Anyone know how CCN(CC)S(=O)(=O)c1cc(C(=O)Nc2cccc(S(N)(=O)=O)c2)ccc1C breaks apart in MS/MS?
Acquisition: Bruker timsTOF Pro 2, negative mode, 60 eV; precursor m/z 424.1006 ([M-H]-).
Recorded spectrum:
79.9811 [22]
133.0408 [46]
153.9961 [7]
170.0153 [23]
197.0029 [100]
208.0773 [31]
223.0874 [11]
287.0494 [5]
Ion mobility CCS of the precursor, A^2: 202.9
